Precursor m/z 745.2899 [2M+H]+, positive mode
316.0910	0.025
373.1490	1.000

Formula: C16H19F3N4O3
Instrument: Bruker timsTOF Pro 2
Collision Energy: 20 eV
Ccs: 245.3
